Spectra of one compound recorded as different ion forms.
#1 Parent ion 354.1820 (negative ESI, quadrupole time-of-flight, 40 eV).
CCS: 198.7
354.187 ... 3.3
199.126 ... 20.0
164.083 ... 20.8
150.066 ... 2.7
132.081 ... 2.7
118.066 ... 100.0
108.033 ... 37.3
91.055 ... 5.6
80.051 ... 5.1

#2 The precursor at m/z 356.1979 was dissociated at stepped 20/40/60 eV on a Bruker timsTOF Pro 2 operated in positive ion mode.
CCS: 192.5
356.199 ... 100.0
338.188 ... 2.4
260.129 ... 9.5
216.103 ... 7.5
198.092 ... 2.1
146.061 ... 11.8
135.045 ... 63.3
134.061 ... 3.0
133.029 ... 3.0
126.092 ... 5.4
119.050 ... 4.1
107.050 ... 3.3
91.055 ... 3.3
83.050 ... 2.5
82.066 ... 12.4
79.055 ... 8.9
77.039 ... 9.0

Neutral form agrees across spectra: 355.1893 from 354.1820 as [M-H]-; 355.1906 from 356.1979 as [M+H]+.
{"formula": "C20H25N3O3", "fragments": "from the [M+H]+ precursor, 146.061 C9H8NO+, 135.045 C8H7O2+, 82.066 C5H8N+, 79.055 C6H7+, 77.039 C6H5+", "smiles": "c1ccc(C(=O)O)c(CN2CCC(Cc3nc(C4CCC4)no3)CC2)c1", "name": "2-({4-[(3-cyclobutyl-1,2,4-oxadiazol-5-yl)methyl]piperidin-1-yl}methyl)benzoic acid"}
